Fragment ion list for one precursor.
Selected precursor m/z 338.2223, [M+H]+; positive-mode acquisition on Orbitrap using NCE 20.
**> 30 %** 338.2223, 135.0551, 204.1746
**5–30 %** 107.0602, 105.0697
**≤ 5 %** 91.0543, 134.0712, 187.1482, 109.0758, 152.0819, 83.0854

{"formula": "C21H27N3O", "smiles": "C1(C(=O)NCC2(Cc3ccccc3)CCCCC2)CC1c1c[nH]cn1"}
